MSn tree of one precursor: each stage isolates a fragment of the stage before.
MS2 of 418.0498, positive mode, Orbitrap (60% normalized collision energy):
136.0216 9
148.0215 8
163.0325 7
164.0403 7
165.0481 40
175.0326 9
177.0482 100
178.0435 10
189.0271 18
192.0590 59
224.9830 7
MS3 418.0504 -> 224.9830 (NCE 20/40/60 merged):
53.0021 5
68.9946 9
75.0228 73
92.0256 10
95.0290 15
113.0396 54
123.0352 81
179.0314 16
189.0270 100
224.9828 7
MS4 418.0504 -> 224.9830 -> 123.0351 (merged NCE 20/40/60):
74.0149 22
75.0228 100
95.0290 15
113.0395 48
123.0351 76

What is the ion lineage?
C16H15F3N3O3S2+ -(C9H11N3S)-> C7H4F3O3S+
Identify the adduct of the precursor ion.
[M+H]+
Composition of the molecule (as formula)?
C16H14F3N3O3S2
Resolved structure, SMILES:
c1(-c2cccs2)cc(CNS(=O)(=O)c2ccc(OC(F)(F)F)cc2)n(C)n1
